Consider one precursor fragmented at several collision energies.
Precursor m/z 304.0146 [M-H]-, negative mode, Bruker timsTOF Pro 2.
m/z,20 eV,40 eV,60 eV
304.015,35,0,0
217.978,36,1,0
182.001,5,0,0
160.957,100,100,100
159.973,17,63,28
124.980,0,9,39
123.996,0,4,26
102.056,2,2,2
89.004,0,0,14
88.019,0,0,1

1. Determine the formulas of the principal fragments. 217.978 C8H6Cl2NO2-; 160.957 C6H3Cl2O-; 124.980 C6H2ClO-; 89.004 C6HO-
2. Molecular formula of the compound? C12H13Cl2NO4
3. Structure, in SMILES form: CC(CC(=O)O)NC(=O)COc1ccc(Cl)cc1Cl
4. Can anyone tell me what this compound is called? 3-[2-(2,4-dichlorophenoxy)acetamido]butanoic acid
